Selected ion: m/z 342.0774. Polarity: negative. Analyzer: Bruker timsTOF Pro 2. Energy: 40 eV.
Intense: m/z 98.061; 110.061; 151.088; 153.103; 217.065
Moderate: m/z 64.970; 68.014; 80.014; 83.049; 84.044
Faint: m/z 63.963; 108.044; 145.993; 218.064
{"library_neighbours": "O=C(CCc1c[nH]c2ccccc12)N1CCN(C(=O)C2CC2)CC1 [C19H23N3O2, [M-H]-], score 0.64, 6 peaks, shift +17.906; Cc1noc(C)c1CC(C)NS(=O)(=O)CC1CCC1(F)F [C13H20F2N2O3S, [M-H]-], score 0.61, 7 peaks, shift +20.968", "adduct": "[M-H]-", "neutral_mass": "343.0838", "candidate_formulas": "C11H17ClF3N5S (+0.4 ppm), C13H17N3O6S (+2.5 ppm), C12H22ClNO6S (-2.8 ppm), C22H9N5 (-3.3 ppm), C13H18Cl2F3N3 (+4.9 ppm); 87 CHNOPSFCl formulas within 10 ppm", "formula": "C13H17N3O6S", "fragments": "217.065 C8H13N2O3S-; 153.103 C8H13N2O-; 110.061 C6H8NO-", "rdbe": "7", "groups": "carboxylic acid; amide; sulfonamide; piperazine", "smiles": "O=C(O)C1(C(=O)N2CCN(S(=O)(=O)Cc3ccon3)CC2)CC1"}
